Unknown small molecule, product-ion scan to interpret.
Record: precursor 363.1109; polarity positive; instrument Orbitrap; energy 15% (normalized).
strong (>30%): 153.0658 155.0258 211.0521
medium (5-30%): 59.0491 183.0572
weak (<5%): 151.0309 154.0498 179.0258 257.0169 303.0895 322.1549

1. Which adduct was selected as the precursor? [M+H]+
2. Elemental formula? C18H19ClN2O4
3. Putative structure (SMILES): CCC(NC(=O)c1cc(C2CC2)on1)(C(=O)OC)c1ccc(Cl)cc1
